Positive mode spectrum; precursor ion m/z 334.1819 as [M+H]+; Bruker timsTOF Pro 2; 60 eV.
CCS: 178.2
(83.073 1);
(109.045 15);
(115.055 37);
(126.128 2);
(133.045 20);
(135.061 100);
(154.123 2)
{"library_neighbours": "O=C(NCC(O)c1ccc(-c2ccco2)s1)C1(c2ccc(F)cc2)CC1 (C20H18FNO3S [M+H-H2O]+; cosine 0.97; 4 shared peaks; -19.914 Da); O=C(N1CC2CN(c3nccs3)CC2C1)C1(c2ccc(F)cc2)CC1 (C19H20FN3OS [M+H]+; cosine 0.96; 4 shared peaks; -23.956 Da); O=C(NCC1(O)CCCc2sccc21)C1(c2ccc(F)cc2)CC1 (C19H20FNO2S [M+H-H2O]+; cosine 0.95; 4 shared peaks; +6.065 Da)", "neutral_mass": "333.1740", "formula": "C19H24FNO3", "fragments": "135.061 C9H8F+; 133.045 C9H6F+; 115.055 C9H7+; 109.045 C7H6F+", "diagnostic_ions": "109.045 = fluorobenzyl", "smiles": "CC(C)(C(=O)O)C1CCCN(C(=O)C2CCc3cc(F)ccc32)C1"}
